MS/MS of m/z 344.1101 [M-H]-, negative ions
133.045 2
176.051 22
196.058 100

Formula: C19H17F2NO3
Precursor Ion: C19H16F2NO3-
Groups: carboxylic acid; amide; benzene ring; aryl fluoride
Smiles: O=C(O)C(CNC(=O)C1CC1c1cccc(F)c1F)c1ccccc1
Name: 3-{[2-(2,3-difluorophenyl)cyclopropyl]formamido}-2-phenylpropanoic acid
Instrument: Bruker timsTOF Pro 2
Collision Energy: 20/40/60 eV combined
Ccs: 193.1
